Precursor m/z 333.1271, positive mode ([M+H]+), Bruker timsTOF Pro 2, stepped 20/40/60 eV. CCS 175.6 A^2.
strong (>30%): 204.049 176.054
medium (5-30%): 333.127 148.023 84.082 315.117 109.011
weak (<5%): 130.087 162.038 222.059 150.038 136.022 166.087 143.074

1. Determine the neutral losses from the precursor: H2O (water) to 315.117
2. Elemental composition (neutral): C17H20N2O3S
3. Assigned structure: O=C(O)C1CCCCN1C(=O)CCCc1nc2ccccc2s1
